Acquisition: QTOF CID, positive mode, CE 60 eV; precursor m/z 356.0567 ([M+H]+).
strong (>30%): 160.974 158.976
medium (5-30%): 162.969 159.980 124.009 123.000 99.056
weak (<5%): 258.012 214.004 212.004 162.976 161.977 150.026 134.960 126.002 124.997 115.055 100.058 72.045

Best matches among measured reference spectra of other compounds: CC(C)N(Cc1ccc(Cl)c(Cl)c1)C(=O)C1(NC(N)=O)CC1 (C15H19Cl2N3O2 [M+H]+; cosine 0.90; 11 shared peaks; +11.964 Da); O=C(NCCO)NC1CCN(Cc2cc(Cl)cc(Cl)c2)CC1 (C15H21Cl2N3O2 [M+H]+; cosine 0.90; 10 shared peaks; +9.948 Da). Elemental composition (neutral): C15H15Cl2N3O3. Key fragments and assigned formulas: 158.976 C7H5Cl2+; 123.000 C7H4Cl+; 99.056 C4H7N2O+. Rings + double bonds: 9. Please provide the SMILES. Cc1cc(NC(=O)CN(C)C(=O)Cc2ccc(Cl)c(Cl)c2)no1.
